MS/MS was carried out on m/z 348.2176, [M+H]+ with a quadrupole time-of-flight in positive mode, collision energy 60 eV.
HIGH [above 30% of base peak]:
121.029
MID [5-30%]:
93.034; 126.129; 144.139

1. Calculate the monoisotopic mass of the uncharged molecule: 347.2097
2. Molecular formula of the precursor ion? C20H30NO4+
3. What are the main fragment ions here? 144.139 C8H18NO+; 126.129 C8H16N+; 121.029 C7H5O2+; 93.034 C6H5O+
4. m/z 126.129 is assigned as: C8H16N+
5. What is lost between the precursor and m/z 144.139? C12H12O3
6. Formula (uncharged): C20H29NO4
7. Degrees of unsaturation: 7
8. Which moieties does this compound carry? amide, alcohol, benzene ring, pyrrolidine
9. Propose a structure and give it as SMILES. CCCC1(CO)CCN(C(=O)c2ccc(OC3CCOCC3)cc2)C1
